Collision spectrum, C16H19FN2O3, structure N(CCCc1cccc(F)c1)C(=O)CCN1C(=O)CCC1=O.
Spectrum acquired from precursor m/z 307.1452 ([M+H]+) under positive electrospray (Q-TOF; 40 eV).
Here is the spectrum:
84.046|19(C4H6NO+) 100.040|14(C4H6NO2+) 109.046|99(C7H6F+) 112.040|42 126.056|72
137.077|9(C9H10F+) 154.051|100(C7H8NO3+) 154.103|29(C9H13FN+)
CCS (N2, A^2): 166.2
